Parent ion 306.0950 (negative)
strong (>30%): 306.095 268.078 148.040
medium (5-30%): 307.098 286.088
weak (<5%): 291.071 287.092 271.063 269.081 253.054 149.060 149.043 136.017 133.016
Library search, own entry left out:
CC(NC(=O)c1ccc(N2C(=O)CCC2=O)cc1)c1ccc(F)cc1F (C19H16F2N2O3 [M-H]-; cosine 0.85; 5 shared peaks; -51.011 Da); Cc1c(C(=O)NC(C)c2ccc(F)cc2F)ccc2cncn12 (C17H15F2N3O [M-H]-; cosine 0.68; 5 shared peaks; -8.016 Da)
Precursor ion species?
[M-H]-
Formula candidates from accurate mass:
C16H15F2NO3 (+0.9 ppm), C13H20Cl2FN3 (+1.4 ppm), C10H17F4NO5 (-6.5 ppm), C9H20F3N3OS2 (+7.4 ppm); 41 CHNOPSFCl formulas within 10 ppm
Formula:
C16H15F2NO3
Which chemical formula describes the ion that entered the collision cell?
C16H14F2NO3-
Note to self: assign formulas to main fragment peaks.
286.088 C16H13FNO3-, 268.078 C16H11FNO2-, 253.054 C15H8FNO2-, 149.060 C9H9O2-, 148.040 C8H6NO2-, 133.016 C7H3NO2-
Library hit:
N-[1-(2,4-difluorophenyl)ethyl]-2-hydroxy-4-methoxybenzamide
Please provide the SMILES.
COc1ccc(C(=O)NC(C)c2ccc(F)cc2F)c(O)c1
Instrument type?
Bruker timsTOF Pro 2
Energy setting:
20 eV
Collision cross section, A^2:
172.1
